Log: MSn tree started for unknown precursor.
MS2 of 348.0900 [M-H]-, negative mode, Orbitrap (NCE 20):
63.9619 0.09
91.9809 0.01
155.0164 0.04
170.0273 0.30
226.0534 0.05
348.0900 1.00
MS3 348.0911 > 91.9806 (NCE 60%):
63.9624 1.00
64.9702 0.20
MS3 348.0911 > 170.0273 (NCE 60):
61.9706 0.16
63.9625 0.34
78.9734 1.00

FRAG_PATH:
C17H18NO5S- -(C16H16O3)-> CH2NO2S-
C17H18NO5S- -(C10H10O3)-> C7H8NO2S-
Q: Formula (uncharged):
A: C17H19NO5S
Q: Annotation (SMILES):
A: c1(CS(=O)(=O)NCC(C)(O)c2ccc3c(c2)OCO3)ccccc1
